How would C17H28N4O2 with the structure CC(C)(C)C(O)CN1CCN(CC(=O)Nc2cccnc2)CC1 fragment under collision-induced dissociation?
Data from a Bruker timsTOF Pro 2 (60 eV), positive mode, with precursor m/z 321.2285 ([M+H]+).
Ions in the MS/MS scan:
70.0666:67 82.0665:135 83.0624:259 84.0820:25 86.0609:72 95.0614:103 97.0769:580 98.0850:999 100.0766:95 107.0615:153 109.0770:29 110.0844:24 111.0926:161 112.1002:124 121.0403:68 123.0927:32 124.1008:101 125.1083:77 143.1185:67 199.1812:32
